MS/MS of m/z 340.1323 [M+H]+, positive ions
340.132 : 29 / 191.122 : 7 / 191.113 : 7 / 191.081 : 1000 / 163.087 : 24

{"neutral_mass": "339.1253", "formula": "C15H21N3O4S", "smiles": "CSCCC(NC(=O)Cn1nc2c(cc1=O)CCCC2)C(=O)O", "instrument": "Orbitrap ID-X", "collision_energy": "NCE 15%"}
